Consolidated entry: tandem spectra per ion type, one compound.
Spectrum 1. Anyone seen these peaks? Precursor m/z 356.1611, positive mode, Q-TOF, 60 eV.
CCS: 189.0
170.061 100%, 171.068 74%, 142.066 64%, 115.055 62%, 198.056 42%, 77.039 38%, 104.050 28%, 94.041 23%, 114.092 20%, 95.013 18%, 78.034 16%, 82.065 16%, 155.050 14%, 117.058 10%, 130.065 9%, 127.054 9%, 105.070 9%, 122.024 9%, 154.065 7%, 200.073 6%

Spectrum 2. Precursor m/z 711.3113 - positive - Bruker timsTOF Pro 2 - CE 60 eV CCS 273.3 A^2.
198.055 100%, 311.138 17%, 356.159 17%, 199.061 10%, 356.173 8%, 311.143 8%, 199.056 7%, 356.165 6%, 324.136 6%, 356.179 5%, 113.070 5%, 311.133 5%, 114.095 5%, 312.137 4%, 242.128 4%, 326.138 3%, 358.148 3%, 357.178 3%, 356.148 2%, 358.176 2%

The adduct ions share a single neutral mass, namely 355.1538 from 356.1611 as [M+H]+; 355.1520 from 711.3113 as [2M+H]+.
formula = C19H21N3O4
fragments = from the [2M+H]+ precursor, 356.159 C19H22N3O4+, 324.136 C18H18N3O3+, 311.138 C18H19N2O3+, 198.055 C12H8NO2+, 113.070 C5H9N2O+
smiles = c1ccc(Oc2ccc(C(=O)N3CCCC3(COC)C(N)=O)cn2)cc1
